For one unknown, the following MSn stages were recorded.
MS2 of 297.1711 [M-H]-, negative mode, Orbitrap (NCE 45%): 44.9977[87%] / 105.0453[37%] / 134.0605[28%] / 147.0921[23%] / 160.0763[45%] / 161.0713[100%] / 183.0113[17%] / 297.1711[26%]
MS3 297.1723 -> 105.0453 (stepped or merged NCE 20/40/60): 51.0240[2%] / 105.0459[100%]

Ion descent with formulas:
C17H21N4O- -(C11H16N2O)-> C6H5N2-
formula	C17H22N4O
smiles	CC(=O)Nc1cccc(C(C)NCc2cnc3n2CCC3)c1
